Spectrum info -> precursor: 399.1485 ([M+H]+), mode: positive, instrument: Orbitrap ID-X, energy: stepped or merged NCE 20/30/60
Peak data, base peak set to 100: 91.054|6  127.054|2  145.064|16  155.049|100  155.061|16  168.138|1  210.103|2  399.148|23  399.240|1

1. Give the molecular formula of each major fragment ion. 155.049 C11H7O+
2. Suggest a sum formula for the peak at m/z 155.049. C11H7O+
3. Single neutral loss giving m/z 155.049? C9H16N4O2S
4. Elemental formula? C20H22N4O3S
5. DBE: 12
6. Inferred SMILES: c1ccc2cccc(C(=O)N3CCCN(S(=O)(=O)c4cn(C)cn4)CC3)c2c1
